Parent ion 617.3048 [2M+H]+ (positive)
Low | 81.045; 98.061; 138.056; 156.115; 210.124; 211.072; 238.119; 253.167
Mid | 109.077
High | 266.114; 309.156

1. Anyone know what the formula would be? C14H20N4O4
2. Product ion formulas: 309.156 C14H21N4O4+, 266.114 C12H16N3O4+, 109.077 C6H9N2+
3. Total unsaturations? 7
4. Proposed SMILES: C(=O)(C1CC(=O)N(C)C1)N1CC(OCc2nc(CC)no2)C1
5. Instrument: Bruker timsTOF Pro 2
6. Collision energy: 20/40/60 eV combined
7. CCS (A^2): 238.9
